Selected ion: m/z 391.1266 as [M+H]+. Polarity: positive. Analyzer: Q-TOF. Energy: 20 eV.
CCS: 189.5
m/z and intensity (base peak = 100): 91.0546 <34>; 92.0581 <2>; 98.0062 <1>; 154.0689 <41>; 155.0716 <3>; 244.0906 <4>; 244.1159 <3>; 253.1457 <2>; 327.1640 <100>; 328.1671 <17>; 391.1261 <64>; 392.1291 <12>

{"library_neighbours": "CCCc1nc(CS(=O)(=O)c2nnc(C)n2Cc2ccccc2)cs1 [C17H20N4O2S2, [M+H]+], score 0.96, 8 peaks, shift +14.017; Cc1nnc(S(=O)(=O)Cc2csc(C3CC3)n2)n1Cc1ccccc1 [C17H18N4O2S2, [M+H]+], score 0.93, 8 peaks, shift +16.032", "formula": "C18H22N4O2S2", "diagnostic_ions": "91.0546 = benzyl/tropylium", "name": "4-benzyl-3-[(2-tert-butyl-1,3-thiazol-4-yl)methanesulfonyl]-5-methyl-4H-1,2,4-triazole", "smiles": "Cc1nnc(S(=O)(=O)Cc2csc(C(C)(C)C)n2)n1Cc1ccccc1"}
